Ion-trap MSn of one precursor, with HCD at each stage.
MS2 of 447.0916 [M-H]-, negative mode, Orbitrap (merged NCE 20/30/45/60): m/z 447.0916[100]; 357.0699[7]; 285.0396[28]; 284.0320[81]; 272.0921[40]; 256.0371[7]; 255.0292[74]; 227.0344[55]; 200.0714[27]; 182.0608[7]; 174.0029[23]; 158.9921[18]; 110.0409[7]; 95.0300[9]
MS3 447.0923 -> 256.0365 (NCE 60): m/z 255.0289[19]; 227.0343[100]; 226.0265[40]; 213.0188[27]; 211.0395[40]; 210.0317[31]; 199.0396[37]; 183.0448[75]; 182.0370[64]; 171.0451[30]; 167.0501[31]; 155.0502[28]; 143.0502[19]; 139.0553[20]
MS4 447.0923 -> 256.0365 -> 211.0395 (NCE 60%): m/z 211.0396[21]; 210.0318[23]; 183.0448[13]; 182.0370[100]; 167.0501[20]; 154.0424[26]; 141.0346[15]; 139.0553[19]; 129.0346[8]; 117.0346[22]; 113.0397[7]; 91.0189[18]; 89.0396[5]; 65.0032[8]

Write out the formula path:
C21H19O11- -(C7H11O6)-> C14H8O5- -(CHO2)-> C13H7O3-
Assigned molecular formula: C21H20O11
Pathway, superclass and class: Shikimates and Phenylpropanoids; Flavonoids; Flavonols
Any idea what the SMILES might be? O=c1c(OC2OC(CO)C(O)C(O)C2O)c(-c2ccc(O)cc2)oc2cc(O)cc(O)c12
Any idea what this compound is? Astragalin
